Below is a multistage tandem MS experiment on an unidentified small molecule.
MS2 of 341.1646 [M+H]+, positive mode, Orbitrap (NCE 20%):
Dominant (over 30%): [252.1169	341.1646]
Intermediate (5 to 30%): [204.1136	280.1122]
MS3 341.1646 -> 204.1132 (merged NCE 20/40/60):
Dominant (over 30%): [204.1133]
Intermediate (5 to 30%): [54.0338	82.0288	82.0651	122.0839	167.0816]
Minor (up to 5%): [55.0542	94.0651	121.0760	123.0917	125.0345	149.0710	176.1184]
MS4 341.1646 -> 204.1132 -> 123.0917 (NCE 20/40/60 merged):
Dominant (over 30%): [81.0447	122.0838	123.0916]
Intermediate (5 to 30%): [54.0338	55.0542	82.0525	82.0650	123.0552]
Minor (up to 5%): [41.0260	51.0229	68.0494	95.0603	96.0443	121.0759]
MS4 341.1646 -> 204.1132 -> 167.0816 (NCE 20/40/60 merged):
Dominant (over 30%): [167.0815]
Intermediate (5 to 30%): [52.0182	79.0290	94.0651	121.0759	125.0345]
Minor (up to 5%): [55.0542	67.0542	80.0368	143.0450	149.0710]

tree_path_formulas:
C15H25N4O3S+ -(C4H11NO2S)-> C11H14N3O+ -(C4H3NO)-> C7H11N2+
{"formula": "C15H24N4O3S", "smiles": "CON(C)C(=O)C(CCSC)NC(=O)c1cnc2n1CCCC2"}
